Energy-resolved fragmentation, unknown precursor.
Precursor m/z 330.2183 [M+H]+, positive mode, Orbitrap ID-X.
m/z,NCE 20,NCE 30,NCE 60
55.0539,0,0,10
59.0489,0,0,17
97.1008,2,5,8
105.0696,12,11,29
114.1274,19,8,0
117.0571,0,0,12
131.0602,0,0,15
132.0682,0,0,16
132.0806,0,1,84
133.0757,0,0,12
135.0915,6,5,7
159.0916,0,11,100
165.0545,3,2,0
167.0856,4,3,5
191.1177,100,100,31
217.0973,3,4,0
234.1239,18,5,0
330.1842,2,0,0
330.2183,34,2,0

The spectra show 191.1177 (C11H15N2O+) as the strongest signal at low energy, with 159.0916 (C10H11N2+) taking its place at high energy.
FRAGMENTS: 234.1239 C12H16N3O2+; 191.1177 C11H15N2O+; 159.0916 C10H11N2+; 133.0757 C8H9N2+; 132.0806 C9H10N+; 132.0682 C8H8N2+; 131.0602 C8H7N2+; 117.0571 C8H7N+
FORMULA: C19H27N3O2
SMILES: COCCn1cc(NC(=O)NC2CCCCC2C)c2ccccc21
